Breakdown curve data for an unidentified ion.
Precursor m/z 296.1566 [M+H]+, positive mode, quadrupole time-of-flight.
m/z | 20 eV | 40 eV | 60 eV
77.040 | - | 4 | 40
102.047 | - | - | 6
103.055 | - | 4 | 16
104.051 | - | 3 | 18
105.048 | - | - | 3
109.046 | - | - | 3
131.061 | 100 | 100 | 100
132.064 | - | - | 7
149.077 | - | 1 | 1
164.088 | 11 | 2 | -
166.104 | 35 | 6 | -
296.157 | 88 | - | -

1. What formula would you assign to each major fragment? 166.104 C10H13FN+; 164.088 C10H11FN+; 131.061 C8H7N2+; 103.055 C8H7+; 77.040 C6H5+
2. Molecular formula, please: C18H18FN3
3. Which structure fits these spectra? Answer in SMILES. Fc1ccccc1C1CCN(Cc2ccc3cn[nH]c3c2)C1
